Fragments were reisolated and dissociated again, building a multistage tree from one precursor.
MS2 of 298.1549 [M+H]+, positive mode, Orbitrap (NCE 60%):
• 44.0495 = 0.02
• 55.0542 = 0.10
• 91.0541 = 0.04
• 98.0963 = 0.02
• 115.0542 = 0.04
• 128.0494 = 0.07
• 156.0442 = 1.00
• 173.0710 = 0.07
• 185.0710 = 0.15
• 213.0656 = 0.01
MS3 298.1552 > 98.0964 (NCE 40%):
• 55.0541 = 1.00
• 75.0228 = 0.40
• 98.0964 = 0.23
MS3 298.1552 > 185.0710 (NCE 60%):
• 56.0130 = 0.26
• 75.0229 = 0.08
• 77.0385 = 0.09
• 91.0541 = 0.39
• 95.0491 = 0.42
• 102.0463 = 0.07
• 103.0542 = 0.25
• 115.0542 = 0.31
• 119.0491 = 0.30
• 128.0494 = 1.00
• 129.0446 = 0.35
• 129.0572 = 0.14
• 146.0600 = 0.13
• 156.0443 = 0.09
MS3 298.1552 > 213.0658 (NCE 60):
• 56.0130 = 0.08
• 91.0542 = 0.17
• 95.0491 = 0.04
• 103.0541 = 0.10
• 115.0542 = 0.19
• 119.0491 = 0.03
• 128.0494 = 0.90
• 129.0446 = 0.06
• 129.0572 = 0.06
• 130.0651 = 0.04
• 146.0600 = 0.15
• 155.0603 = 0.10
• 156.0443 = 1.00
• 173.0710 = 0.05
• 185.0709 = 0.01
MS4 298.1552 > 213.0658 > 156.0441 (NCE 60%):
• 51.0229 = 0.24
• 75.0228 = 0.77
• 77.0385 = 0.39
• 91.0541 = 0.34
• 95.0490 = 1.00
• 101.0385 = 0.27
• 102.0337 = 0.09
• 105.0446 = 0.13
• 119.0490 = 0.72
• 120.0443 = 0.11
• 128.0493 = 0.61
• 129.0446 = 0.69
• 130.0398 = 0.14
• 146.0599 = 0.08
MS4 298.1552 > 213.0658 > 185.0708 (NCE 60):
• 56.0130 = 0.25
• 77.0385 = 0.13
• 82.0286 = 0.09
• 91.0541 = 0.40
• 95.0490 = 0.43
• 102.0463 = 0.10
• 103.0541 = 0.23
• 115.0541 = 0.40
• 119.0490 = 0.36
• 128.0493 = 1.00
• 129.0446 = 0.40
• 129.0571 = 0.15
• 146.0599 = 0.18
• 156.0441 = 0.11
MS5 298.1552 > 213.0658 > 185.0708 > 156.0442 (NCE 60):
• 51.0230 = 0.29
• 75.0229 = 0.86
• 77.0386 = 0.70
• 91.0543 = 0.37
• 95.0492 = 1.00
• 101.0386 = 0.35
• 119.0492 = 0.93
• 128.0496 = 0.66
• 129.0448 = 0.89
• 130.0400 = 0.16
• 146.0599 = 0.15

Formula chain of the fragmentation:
C17H20N3O2+ -(C11H8N2O2)-> C6H12N+
C17H20N3O2+ -(C6H11NO)-> C11H9N2O+
C17H20N3O2+ -(C5H11N)-> C12H9N2O2+ -(C2H3NO)-> C10H6NO+
C17H20N3O2+ -(C5H11N)-> C12H9N2O2+ -(CO)-> C11H9N2O+ -(CH3N)-> C10H6NO+
Give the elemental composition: C17H19N3O2. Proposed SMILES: CN(CC1CC1)C(=O)Cn1ccc(-c2ccccc2)nc1=O.
